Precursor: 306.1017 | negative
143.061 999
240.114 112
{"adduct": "[M+Cl]-", "neutral_mass": "271.1321", "formula": "C15H17N3O2", "smiles": "CC1(CNC(=O)c2cnc(-c3ccccc3)[nH]2)COC1", "name": "N-[(3-methyloxetan-3-yl)methyl]-2-phenyl-1H-imidazole-4-carboxamide", "instrument": "Orbitrap ID-X", "collision_energy": "NCE 60%"}
